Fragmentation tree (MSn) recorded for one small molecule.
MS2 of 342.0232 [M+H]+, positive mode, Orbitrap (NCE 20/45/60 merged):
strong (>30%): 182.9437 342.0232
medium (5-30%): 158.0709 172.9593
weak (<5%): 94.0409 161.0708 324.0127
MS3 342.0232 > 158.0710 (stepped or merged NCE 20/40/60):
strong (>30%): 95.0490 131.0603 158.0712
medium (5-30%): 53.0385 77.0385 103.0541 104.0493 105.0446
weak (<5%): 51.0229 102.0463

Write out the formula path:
C16H13BrN3O+ -(C7H5BrO)-> C9H8N3+
Q: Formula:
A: C16H12BrN3O
Q: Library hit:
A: 4-bromo-N-[4-(1H-pyrazol-3-yl)phenyl]benzamide
Q: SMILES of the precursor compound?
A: O=C(Nc1ccc(-c2ccn[nH]2)cc1)c1ccc(Br)cc1
